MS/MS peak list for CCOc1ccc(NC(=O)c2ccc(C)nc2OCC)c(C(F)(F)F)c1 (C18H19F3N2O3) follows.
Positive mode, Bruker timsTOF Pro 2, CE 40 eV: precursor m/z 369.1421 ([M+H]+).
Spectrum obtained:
329.1310:4[C18H18FN2O3+] 323.1012:3[C16H14F3N2O2+] 301.0994:15[C16H14FN2O3+] 281.0936:9[C16H13N2O3+] 275.0636:4 273.0675:3 253.0617:9 225.0668:6 197.0723:5 164.0714:32 136.0402:100 108.0455:7
